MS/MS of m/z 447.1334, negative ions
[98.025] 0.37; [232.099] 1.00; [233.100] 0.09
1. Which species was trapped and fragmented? [M+HCOO]-
2. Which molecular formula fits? C21H23ClN2O4
3. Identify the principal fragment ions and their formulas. 232.099 C13H14NO3-, 98.025 C4H4NO2-
4. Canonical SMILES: COc1ccc(CCNC(=O)C2CC(=O)N(c3cc(Cl)ccc3OC)C2)cc1
5. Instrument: Bruker timsTOF Pro 2
6. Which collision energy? 40 eV
7. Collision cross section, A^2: 204.7
